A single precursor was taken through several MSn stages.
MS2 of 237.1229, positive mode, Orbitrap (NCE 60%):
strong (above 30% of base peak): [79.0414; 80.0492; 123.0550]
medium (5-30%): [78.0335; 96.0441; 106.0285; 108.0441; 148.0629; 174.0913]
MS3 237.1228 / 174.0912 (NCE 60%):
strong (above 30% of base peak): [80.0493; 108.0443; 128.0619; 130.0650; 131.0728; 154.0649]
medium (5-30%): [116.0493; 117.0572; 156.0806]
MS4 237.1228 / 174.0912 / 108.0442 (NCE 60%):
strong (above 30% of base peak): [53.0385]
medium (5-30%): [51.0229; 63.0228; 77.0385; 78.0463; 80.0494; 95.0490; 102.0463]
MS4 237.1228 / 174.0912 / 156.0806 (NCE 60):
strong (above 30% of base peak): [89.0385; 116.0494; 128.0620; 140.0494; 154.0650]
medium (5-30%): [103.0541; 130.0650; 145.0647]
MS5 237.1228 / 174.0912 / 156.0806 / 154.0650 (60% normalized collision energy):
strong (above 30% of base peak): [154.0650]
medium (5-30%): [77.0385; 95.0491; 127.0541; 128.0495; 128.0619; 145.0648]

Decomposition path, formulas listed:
C12H17N2O3+, minus CH5NO2 gives C11H12NO+, minus C5H6 gives C6H6NO+
C12H17N2O3+, minus CH5NO2 gives C11H12NO+, minus H2O gives C11H10N+, minus H2 gives C11H8N+
Which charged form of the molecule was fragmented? [M+H]+. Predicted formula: C12H16N2O3. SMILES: CC(C)C(C)(NC(=O)c1cccnc1)C(=O)O.
